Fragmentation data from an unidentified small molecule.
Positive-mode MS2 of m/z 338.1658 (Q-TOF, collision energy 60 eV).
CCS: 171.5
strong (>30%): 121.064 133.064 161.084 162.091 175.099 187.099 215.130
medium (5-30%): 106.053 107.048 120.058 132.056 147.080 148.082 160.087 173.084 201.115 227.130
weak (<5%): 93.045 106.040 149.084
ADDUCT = [M+H]+
NEUTRAL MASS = 337.1572
PRECURSOR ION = C15H24N5O2S+
FRAGMENTS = 215.130 C12H15N4+, 187.099 C10H11N4+, 161.084 C8H9N4+
FORMULA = C15H23N5O2S
RDBE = 7
GROUPS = aniline nitrogen, sulfonamide, piperidine, pyrimidine
SMILES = Cc1nc(N2CCCC(CN(C)S(C)(=O)=O)C2)c2cc[nH]c2n1
